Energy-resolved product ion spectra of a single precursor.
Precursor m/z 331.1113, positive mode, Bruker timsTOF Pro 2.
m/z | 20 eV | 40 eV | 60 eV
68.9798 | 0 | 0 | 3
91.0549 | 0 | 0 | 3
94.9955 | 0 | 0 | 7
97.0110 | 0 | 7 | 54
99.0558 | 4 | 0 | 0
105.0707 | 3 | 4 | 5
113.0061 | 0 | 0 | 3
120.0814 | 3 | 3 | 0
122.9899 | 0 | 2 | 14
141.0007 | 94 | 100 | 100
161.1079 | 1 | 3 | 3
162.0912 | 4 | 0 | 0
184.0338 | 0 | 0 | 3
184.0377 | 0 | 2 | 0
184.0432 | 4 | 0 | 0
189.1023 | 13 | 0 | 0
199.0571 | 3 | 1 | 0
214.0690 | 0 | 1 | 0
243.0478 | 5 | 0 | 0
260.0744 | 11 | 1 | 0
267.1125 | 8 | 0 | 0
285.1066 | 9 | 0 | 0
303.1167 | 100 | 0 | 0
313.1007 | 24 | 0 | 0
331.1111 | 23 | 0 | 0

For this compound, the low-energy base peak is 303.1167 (C16H19N2O2S+) and the high-energy base peak is 141.0007 (C6H5O2S+).
Adduct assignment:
[M+H]+
List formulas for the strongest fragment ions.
313.1007 C17H17N2O2S+; 303.1167 C16H19N2O2S+; 260.0744 C14H14NO2S+; 189.1023 C11H13N2O+; 141.0007 C6H5O2S+; 122.9899 C6H3OS+; 97.0110 C5H5S+
Identify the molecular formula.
C17H18N2O3S
Translate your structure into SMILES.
Cc1cccc(C2C(=O)NCCN2Cc2csc(C(=O)O)c2)c1
Chemical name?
4-{[2-(3-methylphenyl)-3-oxopiperazin-1-yl]methyl}thiophene-2-carboxylic acid
